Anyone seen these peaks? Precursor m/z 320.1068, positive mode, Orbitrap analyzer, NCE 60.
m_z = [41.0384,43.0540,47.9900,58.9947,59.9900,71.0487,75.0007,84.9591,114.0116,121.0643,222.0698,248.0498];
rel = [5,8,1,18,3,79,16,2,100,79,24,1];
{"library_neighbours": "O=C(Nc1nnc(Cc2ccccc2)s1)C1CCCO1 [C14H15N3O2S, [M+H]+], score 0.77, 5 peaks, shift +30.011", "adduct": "[M+H]+", "neutral_mass": "319.0991", "candidate_formulas": "C13H11F2N7O (+0.7 ppm), C9H16F3N3O6 (+1.3 ppm), C15H17N3O3S (+1.4 ppm), C12H24ClF2NS2 (-3.6 ppm), C10H18ClN7OS (+4.1 ppm); 31 CHNOPSFCl formulas within 5 ppm", "formula": "C15H17N3O3S", "groups": "amide, methoxy, benzene ring", "smiles": "COc1ccc(Cc2nnc(NC(=O)C3CCCO3)s2)cc1"}
